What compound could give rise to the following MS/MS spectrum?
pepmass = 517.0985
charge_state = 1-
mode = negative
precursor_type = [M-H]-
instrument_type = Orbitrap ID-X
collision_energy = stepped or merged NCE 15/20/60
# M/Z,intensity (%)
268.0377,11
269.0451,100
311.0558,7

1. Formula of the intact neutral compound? C24H22O13
2. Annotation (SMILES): O=C(O)CC(=O)OCC1OC(Oc2cc(O)c3c(=O)cc(-c4ccc(O)cc4)oc3c2)C(O)C(O)C1O
3. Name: 6''-Malonylcosmosiin
4. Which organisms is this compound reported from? Chrysanthemum x morifolium
